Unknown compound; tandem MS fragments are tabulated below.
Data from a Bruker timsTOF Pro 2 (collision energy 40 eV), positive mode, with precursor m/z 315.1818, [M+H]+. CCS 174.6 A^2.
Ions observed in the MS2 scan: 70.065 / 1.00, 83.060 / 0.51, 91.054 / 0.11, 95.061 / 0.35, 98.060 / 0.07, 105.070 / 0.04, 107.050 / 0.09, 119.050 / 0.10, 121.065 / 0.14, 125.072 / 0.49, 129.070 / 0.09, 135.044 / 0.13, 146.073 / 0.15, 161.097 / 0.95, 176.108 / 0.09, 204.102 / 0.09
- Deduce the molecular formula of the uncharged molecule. C17H22N4O2
- In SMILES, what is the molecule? COc1ccc(C2CCCN2C(=O)NCc2c[nH]nc2C)cc1
